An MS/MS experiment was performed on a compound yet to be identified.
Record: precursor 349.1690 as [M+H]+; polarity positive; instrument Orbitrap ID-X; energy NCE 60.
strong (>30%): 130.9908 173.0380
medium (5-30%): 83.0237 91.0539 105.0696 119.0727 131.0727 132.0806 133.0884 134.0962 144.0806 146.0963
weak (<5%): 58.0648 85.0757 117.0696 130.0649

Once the [M+H]+ adduct is accounted for, M = 349.1690 - 1.0073 = 348.1617 Da.
Within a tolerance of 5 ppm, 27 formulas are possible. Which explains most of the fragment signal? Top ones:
C16H26ClFN2O3 +0.4 ppm, 65%
C17H24N4O2S -0.8 ppm, 88%
C14H25FN4O3S -4.1 ppm, 82%
Formula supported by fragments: C17H24N4O2S, -0.8 ppm, RDBE 8.
With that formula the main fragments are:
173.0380 C6H9N2O2S+, loss of C11H16N2
146.0963 C10H12N+, loss of C7H13N3O2S
144.0806 C10H10N+, loss of C7H15N3O2S
134.0962 C9H12N+, loss of C8H13N3O2S
133.0884 C9H11N+, loss of C8H14N3O2S
132.0806 C9H10N+, loss of C8H15N3O2S
131.0727 C9H9N+, loss of C8H16N3O2S
130.9908 C3H3N2O2S+, loss of C14H22N2
119.0727 C8H9N+, loss of C9H16N3O2S
Solution: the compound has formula C17H24N4O2S and SMILES CC(C)n1cc(S(=O)(=O)N2CCN(C)CC2c2ccccc2)cn1.
